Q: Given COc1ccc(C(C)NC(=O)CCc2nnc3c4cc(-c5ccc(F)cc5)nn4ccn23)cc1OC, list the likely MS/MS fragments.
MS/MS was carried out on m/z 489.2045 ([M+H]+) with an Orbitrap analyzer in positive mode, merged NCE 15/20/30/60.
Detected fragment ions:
intense (30-100%)	165.0910
moderate (5-30%)	105.0698,133.0648,150.0676,325.1208,489.2034
faint (0-5%)	134.0726,266.0841
